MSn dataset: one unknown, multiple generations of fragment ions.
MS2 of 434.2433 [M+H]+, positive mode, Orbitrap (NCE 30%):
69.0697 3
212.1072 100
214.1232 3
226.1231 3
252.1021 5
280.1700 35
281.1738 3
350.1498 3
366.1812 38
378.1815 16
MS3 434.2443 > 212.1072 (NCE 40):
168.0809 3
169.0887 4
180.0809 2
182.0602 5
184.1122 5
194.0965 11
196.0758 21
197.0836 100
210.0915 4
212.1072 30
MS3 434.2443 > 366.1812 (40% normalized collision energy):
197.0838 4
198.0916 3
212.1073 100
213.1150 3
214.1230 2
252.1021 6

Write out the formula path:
C26H32N3O3+ -(C12H18N2O2)-> C14H14NO+
C26H32N3O3+ -(C5H8)-> C21H24N3O3+
Q: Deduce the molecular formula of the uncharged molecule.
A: C26H31N3O3
Q: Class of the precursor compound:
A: Organoheterocyclic compounds > Benzopyrans > 1-benzopyrans
Q: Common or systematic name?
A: Asperversiamide F
Q: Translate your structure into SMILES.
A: C=CC(C)(C)c1[nH]c2cc3c(cc2c1CC1NC(=O)C2CCCN2C1=O)C=CC(C)(C)O3
Q: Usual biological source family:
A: Trichocomaceae
